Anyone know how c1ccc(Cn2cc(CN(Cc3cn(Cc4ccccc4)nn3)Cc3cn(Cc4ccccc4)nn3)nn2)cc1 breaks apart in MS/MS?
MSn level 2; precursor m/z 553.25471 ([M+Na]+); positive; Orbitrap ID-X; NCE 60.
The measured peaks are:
abundant (>30%):
209.07977 [C10H10N4Na+] / 262.10651
less abundant (5-30%):
86.05971 / 91.05383 [C7H7+] / 223.09580 [C11H12N4Na+] / 234.09959 / 261.09891 / 380.16022 [C20H19N7Na+]
